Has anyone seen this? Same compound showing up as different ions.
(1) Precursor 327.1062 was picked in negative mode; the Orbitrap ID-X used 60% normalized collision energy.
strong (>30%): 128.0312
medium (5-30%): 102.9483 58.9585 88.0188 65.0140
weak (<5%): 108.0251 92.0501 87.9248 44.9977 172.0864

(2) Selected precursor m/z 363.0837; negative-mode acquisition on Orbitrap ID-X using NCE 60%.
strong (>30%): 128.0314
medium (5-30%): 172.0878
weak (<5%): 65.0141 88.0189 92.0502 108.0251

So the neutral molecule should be 328.1135 from 327.1062 as [M-H]-, 328.1143 from 363.0837 as [M+Cl]-.
- Which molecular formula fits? C17H14F2N4O
- Formula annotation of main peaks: from the [M+Cl]- precursor, 172.0878 C10H10N3-, 128.0314 C6H4F2N-, 88.0189 C6H2N-
- Compound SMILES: c1ccc(-n2nc(C)cc2NC(=O)Nc2ccc(F)c(F)c2)cc1
